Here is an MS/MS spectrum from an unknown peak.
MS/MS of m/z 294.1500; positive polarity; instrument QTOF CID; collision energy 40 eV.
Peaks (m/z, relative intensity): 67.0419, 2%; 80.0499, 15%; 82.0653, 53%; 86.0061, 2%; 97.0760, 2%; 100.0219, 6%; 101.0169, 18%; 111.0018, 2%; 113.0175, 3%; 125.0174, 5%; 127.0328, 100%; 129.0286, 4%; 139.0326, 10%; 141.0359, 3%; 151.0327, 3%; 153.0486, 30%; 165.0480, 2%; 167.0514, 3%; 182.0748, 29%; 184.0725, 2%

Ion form [M+H]+; neutral M computed as 294.1500 - 1.0073 = 293.1427.
10 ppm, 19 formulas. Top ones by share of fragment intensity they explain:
C12H19N7S +1.6 ppm, 98%
C9H20FN7OS -2.3 ppm, 96%
C10H21FN5O2P +3.5 ppm, 93%
Since C12H19N7S explains more fragment intensity than any rival, it was chosen (+1.6 ppm, RDBE 7).
Major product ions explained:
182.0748 C8H12N3S+, loss of C4H8N4
153.0486 C7H9N2S+, loss of C5H11N5
127.0328 C5H7N2S+, loss of C7H13N5
101.0169 C3H5N2S+, loss of C9H15N5
82.0653 C5H8N+, loss of C7H12N6S
Our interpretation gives 1-[(1-propyl-1H-1,2,3,4-tetrazol-5-yl)methyl]-4-(1,3-thiazol-2-yl)piperazine (C12H19N7S): c1(N2CCN(Cc3nnnn3CCC)CC2)nccs1
